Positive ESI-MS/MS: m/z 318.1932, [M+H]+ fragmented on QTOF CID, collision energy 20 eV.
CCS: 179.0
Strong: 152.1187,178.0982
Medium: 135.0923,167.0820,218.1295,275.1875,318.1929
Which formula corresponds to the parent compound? C16H23N5O2. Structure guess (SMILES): C1CC(n2cc(C)cn2)CN1C(=O)Nc1c(C)noc1C(C)C. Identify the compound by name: 3-(4-methyl-1H-pyrazol-1-yl)-N-[3-methyl-5-(propan-2-yl)-1,2-oxazol-4-yl]pyrrolidine-1-carboxamide.
